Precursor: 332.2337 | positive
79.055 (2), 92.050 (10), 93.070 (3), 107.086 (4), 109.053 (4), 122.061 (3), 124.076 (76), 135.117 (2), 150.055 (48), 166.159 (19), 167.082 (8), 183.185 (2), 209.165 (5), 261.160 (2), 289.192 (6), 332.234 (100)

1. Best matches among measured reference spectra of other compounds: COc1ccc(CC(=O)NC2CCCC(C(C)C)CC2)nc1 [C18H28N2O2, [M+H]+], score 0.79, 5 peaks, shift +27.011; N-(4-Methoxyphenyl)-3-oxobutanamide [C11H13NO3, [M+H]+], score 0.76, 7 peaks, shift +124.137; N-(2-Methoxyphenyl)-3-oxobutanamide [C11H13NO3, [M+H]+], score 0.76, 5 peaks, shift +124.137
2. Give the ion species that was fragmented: [M+H]+
3. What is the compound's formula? C19H29N3O2
4. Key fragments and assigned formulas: 167.082 C8H11N2O2+; 166.159 C11H20N+; 150.055 C8H8NO2+; 124.076 C7H10NO+; 92.050 C6H6N+
5. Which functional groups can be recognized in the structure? amide, methoxy, tertiary amine, pyridine, piperidine
6. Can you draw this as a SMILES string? COc1ccc(CC(=O)NC2CCC3(CC2)CCN(C)CC3)nc1
7. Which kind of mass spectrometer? Bruker timsTOF Pro 2
8. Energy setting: 40 eV
9. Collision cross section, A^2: 193.8
